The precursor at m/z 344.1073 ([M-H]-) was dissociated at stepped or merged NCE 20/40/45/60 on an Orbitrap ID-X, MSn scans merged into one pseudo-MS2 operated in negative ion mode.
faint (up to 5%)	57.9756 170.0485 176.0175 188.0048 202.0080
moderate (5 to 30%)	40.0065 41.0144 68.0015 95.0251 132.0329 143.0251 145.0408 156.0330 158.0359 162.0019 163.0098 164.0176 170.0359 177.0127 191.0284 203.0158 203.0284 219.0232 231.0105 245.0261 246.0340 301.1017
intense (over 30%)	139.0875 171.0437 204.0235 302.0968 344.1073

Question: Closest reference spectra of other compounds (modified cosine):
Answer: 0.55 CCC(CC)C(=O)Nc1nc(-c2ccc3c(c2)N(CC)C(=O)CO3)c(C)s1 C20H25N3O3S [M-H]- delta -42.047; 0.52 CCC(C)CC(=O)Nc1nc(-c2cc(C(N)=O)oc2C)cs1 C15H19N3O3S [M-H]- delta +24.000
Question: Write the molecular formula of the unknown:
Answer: C17H19N3O3S
Question: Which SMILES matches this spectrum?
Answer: c1sc(NC(=O)C(CC)CC)nc1-c1ccc2c(c1)NC(=O)CO2
